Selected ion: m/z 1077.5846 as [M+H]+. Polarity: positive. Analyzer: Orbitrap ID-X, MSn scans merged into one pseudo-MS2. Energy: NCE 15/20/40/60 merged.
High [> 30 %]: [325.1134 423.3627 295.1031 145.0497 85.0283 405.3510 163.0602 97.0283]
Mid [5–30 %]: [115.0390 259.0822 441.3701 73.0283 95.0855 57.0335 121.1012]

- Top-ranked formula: C53H88O22
- Inferred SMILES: CC1(C)CCC2(COC3OC(CO)C(O)C(O)C3O)C(O)CC3(C)C(=CCC4C5(C)CCC(OC6OC(COC7OC(COC8OCC(O)C(O)C8O)C(O)C(O)C7O)C(O)C(O)C6O)C(C)(C)C5CCC43C)C2C1
- Occurs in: Gymnema sylvestre
